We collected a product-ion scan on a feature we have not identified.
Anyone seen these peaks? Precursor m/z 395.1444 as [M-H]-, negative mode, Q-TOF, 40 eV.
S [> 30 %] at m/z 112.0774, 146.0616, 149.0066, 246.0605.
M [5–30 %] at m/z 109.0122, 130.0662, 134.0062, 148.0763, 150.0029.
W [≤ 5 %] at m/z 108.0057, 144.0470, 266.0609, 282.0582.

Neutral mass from [M-H]-: 395.1444 + 1.0073 = 396.1517 Da.
Accurate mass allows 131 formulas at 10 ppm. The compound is C22H24N2O3S (+2.3 ppm, 12 rings plus double bonds).
Fragment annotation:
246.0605 C13H12NO2S-, loss of C9H11NO
150.0029 C7H4NOS-, loss of C15H19NO2
149.0066 C8H5OS-, loss of C14H18N2O2
146.0616 C9H8NO-, loss of C13H15NO2S
134.0062 C7H4NS-, loss of C15H19NO3
112.0774 C6H10NO-, loss of C16H13NO2S
109.0122 C6H5S-, loss of C16H18N2O3
Which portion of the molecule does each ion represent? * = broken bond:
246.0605 *C(=O)c1ccccc1SCC(=O)N1CCCC1
150.0029 *NC(=O)c1ccccc1S*
146.0616 *NC1c2ccccc2CC1O
112.0774 *CC(=O)N1CCCC1
Formula C22H24N2O3S - structure O=C(NC1c2ccccc2CC1O)c1ccccc1SCC(=O)N1CCCC1.
